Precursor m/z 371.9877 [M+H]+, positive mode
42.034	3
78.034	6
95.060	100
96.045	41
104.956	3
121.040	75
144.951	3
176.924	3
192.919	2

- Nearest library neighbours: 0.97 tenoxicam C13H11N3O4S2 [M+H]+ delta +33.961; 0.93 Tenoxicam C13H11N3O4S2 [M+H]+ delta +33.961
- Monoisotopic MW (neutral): 370.9801
- Formula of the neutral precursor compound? C13H10ClN3O4S2
- Exercise: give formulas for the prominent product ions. 121.040 C6H5N2O+; 95.060 C5H7N2+; 78.034 C5H4N+
- Classification: Carboxylic acids and derivatives / Amino acids, peptides, and analogues
- Connectivity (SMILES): CN1C(C(=O)Nc2ccccn2)=C(O)c2sc(Cl)cc2S1(=O)=O
- So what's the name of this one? Lornoxicam
- Instrument: Orbitrap ID-X
- Which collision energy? NCE 60%
